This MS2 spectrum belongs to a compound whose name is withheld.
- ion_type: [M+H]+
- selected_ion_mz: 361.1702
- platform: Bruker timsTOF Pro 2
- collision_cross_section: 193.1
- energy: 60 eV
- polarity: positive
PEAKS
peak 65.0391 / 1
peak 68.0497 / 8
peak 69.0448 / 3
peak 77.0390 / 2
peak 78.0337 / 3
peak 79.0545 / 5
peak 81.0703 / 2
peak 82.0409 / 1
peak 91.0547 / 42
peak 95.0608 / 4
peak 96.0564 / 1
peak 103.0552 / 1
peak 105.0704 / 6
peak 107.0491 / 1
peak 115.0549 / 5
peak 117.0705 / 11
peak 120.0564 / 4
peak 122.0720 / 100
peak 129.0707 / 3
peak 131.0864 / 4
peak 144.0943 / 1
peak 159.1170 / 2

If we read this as [M+H]+, the neutral should be 361.1702 - 1.0073 = 360.1629 Da.
formula_candidates=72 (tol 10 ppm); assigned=C18H24N4O2S; error=+2.6 ppm; rdbe=9
Key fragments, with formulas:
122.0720 C6H8N3+, loss of C12H17NO2S
117.0705 C9H9+, loss of C9H16N4O2S
105.0704 C8H9+, loss of C10H16N4O2S
91.0547 C7H7+, loss of C11H18N4O2S; benzyl/tropylium
68.0497 C4H6N+, loss of C14H19N3O2S
Each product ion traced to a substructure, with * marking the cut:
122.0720 *C1CCCn2ncnc21
The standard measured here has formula C18H24N4O2S and structure c1cc(C2CCCCC2)ccc1S(=O)(=O)NC1CCCn2ncnc21.
